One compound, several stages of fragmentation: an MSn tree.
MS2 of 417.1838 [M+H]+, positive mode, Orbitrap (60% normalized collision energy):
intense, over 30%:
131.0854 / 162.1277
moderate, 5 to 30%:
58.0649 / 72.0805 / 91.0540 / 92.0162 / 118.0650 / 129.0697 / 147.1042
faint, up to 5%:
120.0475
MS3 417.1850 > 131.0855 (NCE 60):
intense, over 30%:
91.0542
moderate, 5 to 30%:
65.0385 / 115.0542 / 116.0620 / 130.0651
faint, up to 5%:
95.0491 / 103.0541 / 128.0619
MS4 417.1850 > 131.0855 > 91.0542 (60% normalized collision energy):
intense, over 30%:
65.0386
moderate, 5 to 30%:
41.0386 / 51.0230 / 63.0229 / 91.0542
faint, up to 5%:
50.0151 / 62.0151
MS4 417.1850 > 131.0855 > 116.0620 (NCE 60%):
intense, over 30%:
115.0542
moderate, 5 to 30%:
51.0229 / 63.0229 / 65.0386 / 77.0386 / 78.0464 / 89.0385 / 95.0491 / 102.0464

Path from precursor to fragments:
C22H29N2O4S+ -(C12H18N2O4S)-> C10H11+ -(C3H4)-> C7H7+
C22H29N2O4S+ -(C12H18N2O4S)-> C10H11+ -(CH3)-> C9H8+
Formula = C22H28N2O4S
Smiles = CCN(CC)S(=O)(=O)c1ccc(CNC(=O)C2(O)CCc3ccccc3C2)cc1
